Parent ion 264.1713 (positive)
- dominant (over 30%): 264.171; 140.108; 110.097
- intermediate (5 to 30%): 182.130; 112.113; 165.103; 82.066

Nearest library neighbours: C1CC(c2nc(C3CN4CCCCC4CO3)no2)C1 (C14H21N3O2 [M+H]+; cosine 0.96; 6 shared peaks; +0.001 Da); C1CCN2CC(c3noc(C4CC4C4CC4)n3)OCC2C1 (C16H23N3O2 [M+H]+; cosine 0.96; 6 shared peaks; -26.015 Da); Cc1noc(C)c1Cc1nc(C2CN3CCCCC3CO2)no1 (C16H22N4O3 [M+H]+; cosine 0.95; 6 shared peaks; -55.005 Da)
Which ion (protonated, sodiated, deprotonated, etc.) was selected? [M+H]+
What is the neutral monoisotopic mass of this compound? 263.1634
What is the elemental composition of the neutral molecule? C14H21N3O2
Write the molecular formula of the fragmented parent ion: C14H22N3O2+
Report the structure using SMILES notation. CC1CC1c1nc(C2CN3CCCCC3CO2)no1
MS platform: Bruker timsTOF Pro 2
Energy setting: 20/40/60 eV combined
Collision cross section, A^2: 167.9
